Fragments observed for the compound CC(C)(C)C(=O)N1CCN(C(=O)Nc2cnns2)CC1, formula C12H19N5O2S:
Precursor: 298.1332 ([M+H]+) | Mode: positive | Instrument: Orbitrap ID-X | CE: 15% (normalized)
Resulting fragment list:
298.133 0.40 (C12H20N5O2S+)
270.127 1.00
215.139 0.03
186.070 0.96
171.149 0.92 (C9H19N2O+)
127.991 0.26 (C3H2N3OS+)
113.071 0.15 (C5H9N2O+)
101.042 0.05
85.076 0.02 (C4H9N2+)
79.021 0.05
57.070 0.90 (C4H9+)
